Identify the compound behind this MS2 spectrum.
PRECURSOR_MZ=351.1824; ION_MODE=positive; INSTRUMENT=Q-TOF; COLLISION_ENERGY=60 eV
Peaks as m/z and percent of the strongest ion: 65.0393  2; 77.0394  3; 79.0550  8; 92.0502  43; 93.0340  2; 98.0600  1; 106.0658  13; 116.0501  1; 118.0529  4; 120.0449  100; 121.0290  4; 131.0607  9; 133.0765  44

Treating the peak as [M+H]+ leaves a neutral of 351.1824 - 1.0073 = 350.1751 Da.
Only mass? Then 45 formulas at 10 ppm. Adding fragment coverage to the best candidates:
C17H23FN4O3 -0.8 ppm, 100%
C18H27N2O3P -2.3 ppm, 100%
C20H22N4O2 +2.4 ppm, 100%
C19H27ClN2O2 -2.8 ppm, 100%
C17H26N4O2S -7.2 ppm, 100%
Coverage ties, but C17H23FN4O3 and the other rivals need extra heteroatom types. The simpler C20H22N4O2 is right (+2.4 ppm; RDBE 12).
Consistent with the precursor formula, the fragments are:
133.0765 C8H9N2+, loss of C12H14N2O2
131.0607 C8H7N2+, loss of C12H16N2O2
120.0449 C7H6NO+, loss of C13H17N3O
106.0658 C7H8N+, loss of C13H15N3O2
92.0502 C6H6N+, loss of C14H17N3O2
Fragment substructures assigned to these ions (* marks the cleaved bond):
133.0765 *C1CCc2ncncc2C1
131.0607 *C1CCc2ncncc2C1
92.0502 *Nc1ccc(*)cc1
Match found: C20H22N4O2 / O=C(Nc1ccc(C(=O)N2CCCC2)cc1)C1CCc2ncncc2C1
